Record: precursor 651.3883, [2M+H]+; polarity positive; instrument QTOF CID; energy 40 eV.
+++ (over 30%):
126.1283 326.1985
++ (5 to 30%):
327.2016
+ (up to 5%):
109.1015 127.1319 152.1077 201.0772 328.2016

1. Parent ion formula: C36H47N10O2+
2. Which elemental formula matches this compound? C18H23N5O
3. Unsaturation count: 10
4. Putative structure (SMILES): O=C(NCc1cccc(-n2cncn2)c1)N1CCCC2CCCC21
